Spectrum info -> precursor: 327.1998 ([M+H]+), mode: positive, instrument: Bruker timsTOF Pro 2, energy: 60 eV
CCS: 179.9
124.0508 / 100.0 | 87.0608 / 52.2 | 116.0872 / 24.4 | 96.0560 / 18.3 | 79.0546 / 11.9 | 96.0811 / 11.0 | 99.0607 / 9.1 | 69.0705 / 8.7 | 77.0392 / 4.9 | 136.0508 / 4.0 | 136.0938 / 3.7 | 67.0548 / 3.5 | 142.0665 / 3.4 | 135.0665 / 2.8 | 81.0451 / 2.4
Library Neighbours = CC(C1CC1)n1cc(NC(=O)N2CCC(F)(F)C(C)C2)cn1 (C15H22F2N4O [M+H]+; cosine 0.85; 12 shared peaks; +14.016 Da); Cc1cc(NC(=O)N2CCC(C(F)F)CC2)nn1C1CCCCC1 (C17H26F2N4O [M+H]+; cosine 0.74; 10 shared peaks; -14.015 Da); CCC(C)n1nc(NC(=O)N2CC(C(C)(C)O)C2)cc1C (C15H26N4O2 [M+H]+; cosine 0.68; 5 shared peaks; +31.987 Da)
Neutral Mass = 326.1918
Formula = C16H24F2N4O
Fragments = 124.0508 C5H6N3O+, 116.0872 C6H11FN+, 96.0560 C4H6N3+, 87.0608 C5H8F+, 79.0546 C6H7+
Rdbe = 6
Smiles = N1(C(=O)Nc2cc(C)n(C(C)C3CC3)n2)CCCC(F)(F)CC1
